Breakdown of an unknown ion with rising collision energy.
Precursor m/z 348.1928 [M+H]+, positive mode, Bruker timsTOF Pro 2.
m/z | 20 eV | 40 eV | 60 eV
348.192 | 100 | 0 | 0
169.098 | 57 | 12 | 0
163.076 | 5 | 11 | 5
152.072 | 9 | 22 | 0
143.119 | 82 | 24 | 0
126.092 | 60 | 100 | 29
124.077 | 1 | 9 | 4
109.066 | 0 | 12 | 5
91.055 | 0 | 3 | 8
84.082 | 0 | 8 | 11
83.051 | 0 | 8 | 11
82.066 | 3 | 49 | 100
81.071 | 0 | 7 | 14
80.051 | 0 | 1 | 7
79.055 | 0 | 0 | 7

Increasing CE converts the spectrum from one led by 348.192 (C18H26N3O4+) to one led by 82.066 (C5H8N+).
Top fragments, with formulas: 169.098 C8H13N2O2+, 163.076 C10H11O2+, 152.072 C8H10NO2+, 143.119 C7H15N2O+, 126.092 C7H12NO+, 109.066 C7H9O+, 84.082 C5H10N+, 83.051 C5H7O+
Which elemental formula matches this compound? C18H25N3O4
Predicted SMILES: NC(=O)CC1CCN(C(=O)NCCc2ccc3c(c2)OCCO3)CC1
